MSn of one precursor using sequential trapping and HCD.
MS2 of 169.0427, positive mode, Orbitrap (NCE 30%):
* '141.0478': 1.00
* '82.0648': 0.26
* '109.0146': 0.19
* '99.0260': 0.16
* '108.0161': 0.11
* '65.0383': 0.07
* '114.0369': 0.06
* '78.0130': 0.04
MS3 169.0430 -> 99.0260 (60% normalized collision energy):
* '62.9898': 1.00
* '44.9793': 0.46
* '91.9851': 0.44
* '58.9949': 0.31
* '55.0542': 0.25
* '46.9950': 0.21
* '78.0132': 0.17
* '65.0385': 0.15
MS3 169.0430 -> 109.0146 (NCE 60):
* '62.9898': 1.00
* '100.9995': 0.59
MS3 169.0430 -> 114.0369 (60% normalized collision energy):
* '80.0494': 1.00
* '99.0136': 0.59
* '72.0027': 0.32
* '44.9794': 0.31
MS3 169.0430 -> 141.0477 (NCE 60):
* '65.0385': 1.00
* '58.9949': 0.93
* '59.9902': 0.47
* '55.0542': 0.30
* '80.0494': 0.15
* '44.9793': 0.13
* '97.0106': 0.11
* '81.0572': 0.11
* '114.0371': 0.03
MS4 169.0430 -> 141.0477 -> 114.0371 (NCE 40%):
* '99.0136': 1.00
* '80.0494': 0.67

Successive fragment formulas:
C7H9N2OS+ -(C2HNO)-> C5H8NS+
C7H9N2OS+ -(CO)-> C6H9N2S+ -(CHN)-> C5H8NS+
Fragmented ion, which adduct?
[M+H-H2O]+
Top-ranked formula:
C7H10N2O2S
Structure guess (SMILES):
CC(C)c1sc(N)nc1C(=O)O
